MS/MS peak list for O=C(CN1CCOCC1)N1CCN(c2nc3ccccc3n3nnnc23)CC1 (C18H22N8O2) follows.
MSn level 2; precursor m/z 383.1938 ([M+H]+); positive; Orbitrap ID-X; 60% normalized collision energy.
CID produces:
100.0753, 1.00 "C5H10NO+"
70.0648, 0.14 "C4H8N+"
56.0492, 0.11 "C3H6N+"
72.0804, 0.06 "C4H10N+"
